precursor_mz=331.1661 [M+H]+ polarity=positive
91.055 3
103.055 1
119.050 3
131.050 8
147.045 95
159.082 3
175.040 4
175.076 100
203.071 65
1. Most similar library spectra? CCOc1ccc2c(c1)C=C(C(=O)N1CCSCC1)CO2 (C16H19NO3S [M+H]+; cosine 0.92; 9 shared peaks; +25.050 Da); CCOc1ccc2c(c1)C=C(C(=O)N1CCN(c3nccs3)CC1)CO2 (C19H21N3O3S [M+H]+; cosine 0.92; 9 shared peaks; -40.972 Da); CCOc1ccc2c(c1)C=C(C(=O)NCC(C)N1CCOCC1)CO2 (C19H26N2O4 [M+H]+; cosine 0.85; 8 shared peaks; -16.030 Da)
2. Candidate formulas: C13H25F3N2O2S (-0.2 ppm), C18H22N2O4 (+2.6 ppm), C16H24F2N2OS (+3.3 ppm), C10H26N4O6S (+4.6 ppm), C16H19FN6O (-4.9 ppm); 48 CHNOPSFCl formulas within 10 ppm
3. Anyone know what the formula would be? C18H22N2O4
4. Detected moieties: amide, lactam, benzene ring
5. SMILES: CCOc1ccc2c(c1)C=C(C(=O)NC1CCCCNC1=O)CO2
6. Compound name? 6-ethoxy-N-(2-oxoazepan-3-yl)-2H-chromene-3-carboxamide
7. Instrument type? Bruker timsTOF Pro 2
8. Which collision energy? 40 eV
9. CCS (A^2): 185.6
